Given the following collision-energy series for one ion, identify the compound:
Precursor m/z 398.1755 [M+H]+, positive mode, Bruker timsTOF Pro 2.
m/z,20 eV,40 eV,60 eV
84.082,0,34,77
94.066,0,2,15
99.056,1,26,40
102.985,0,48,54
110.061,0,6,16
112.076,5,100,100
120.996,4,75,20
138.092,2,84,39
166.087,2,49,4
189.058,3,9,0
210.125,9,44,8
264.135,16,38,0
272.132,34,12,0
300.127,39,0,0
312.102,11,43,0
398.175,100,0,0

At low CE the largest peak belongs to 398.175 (C18H28N3O5S+); by high CE, 112.076 (C6H10NO+) is largest.
{"fragments": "312.102 C13H18N3O4S+; 300.127 C14H22NO4S+; 272.132 C13H22NO3S+; 264.135 C13H18N3O3+; 210.125 C10H16N3O2+; 166.087 C9H12NO2+; 138.092 C8H12NO+; 120.996 C3H5O3S+", "formula": "C18H27N3O5S", "name": "1-[3-(cyclopentanesulfonyl)propanoyl]-N-(5-methyl-1,2-oxazol-3-yl)piperidine-4-carboxamide", "smiles": "Cc1cc(NC(=O)C2CCN(C(=O)CCS(=O)(=O)C3CCCC3)CC2)no1"}
